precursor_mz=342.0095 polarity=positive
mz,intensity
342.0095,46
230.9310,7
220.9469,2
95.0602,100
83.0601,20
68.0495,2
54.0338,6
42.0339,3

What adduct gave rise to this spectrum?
[M+H]+
Q: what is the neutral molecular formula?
C12H12IN3O
Fragment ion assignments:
230.9310 C7H4IO+; 95.0602 C5H7N2+; 83.0601 C4H7N2+
Which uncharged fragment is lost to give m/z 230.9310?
C5H9N3
Anyone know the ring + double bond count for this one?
8
Annotated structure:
C(NC(=O)c1cccc(I)c1)c1cnn(C)c1
Which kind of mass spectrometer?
Orbitrap ID-X
Which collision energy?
merged NCE 20/30/60
